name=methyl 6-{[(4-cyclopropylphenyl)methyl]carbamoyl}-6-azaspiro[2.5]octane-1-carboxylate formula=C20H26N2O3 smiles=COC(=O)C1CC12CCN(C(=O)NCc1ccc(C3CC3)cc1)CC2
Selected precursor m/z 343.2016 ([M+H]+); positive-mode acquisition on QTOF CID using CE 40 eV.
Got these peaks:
131.086[100]  91.055[23]  116.062[12]  129.070[6]  93.071[6]  115.055[5]  110.097[5]  109.065[4]  138.092[4]  81.071[4]  136.076[3]  170.118[3]  168.102[2]
